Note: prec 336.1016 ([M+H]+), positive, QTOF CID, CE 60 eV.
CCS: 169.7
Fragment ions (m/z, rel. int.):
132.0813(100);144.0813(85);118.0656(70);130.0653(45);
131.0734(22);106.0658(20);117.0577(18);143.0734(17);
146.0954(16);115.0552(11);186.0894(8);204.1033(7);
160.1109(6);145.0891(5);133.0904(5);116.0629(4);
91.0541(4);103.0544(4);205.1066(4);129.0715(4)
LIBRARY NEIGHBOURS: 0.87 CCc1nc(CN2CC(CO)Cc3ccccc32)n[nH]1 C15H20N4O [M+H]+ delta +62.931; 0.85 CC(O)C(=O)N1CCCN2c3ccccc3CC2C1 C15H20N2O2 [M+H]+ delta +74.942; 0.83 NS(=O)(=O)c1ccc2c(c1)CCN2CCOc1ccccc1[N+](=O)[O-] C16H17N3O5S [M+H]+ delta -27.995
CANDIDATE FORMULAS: C15H17N3O4S (+1.0 ppm), C8H14F5N7S (-2.5 ppm), C16H13N7S (-3.0 ppm), C10H17F4N3O3S (+4.9 ppm), C8H17F3N5O4P (-8.1 ppm); 74 CHNOPSFCl formulas within 10 ppm
FORMULA: C15H17N3O4S
FRAGMENTS: 144.0813 C10H10N+, 143.0734 C10H9N+, 132.0813 C9H10N+, 131.0734 C9H9N+, 130.0653 C9H8N+, 118.0656 C8H8N+, 117.0577 C8H7N+, 106.0658 C7H8N+
RDBE: 9
NAME: 3-[1-(1H-imidazole-4-sulfonyl)-1,2,3,4-tetrahydroquinolin-3-yl]propanoic acid
SMILES: [nH]1cnc(S(=O)(=O)N2CC(CCC(=O)O)Cc3ccccc32)c1
